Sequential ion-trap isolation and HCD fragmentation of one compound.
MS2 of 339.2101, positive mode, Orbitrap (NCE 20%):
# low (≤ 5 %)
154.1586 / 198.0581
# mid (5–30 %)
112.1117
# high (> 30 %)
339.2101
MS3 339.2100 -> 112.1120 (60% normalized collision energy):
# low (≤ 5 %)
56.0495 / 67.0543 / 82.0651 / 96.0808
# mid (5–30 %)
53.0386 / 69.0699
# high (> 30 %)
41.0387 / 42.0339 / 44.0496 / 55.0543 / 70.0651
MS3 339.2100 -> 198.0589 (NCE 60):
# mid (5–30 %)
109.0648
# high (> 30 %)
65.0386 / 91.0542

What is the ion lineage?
C18H31N2O2S+ -(C11H17NO2S)-> C7H14N+
C18H31N2O2S+ -(C9H19N)-> C9H12NO2S+
ADDUCT: [M+H]+
FORMULA: C18H30N2O2S
CLASS: Benzenesulfonamides
SMILES: Cc1cccc(S(=O)(=O)N(C)C(C)CCN2CCC(C)CC2)c1
